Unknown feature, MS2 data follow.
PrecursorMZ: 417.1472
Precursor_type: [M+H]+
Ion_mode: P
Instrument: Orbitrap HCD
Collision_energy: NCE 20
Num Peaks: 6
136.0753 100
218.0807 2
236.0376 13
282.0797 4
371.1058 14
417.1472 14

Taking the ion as [M+H]+, the neutral mass is 417.1472 - 1.0073 = 416.1399 Da.
Elemental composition C21H24N2O5S (-1.6 ppm, RDBE 11), picked from 96 formulas within 5 ppm.
Can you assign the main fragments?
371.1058 C19H19N2O4S+, loss of ethanol (C2H6O)
282.0797 C13H16NO4S+, loss of C8H9NO
236.0376 C11H10NO3S+, loss of C10H15NO2
136.0753 C8H10NO+, loss of C13H15NO4S
Portions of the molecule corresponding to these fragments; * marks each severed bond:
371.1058 *C(=O)c1cc(CC)sc1NC(=O)C1CC(=O)N(c2ccc(OC)cc2)C1
282.0797 *C(=O)CC(*)C(=O)Nc1sc(CC)cc1C(=O)OCC
136.0753 *CN(*)c1ccc(OC)cc1
Confirmed: CCOC(=O)c1cc(CC)sc1NC(=O)C1CC(=O)N(c2ccc(OC)cc2)C1 (C21H24N2O5S).
